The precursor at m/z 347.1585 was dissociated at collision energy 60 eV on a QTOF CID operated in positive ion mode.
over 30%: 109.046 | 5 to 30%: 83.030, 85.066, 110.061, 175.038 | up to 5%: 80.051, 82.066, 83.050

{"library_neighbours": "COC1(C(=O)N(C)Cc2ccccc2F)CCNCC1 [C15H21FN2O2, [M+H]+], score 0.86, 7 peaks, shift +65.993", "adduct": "[M+H]+", "candidate_formulas": "C16H21F3N2O3 (+2.3 ppm), C13H22N4O7 (+6.9 ppm), C15H23FN2O6 (-8.1 ppm); 66 CHNOPSFCl formulas within 10 ppm", "formula": "C16H21F3N2O3", "smiles": "COC1(C(=O)N(C)Cc2ccccc2OC(F)(F)F)CCNCC1"}
